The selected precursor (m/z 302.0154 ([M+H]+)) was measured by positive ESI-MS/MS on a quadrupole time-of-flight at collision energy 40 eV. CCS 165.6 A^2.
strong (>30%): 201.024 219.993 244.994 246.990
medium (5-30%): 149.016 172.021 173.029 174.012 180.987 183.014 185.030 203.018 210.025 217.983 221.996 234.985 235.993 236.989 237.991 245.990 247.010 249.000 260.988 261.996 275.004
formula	C14H8ClN3OS
groups	nitrile, benzene ring, thiophene, pyrimidine, aryl chloride
smiles	N#CCn1cnc2scc(-c3ccc(Cl)cc3)c2c1=O
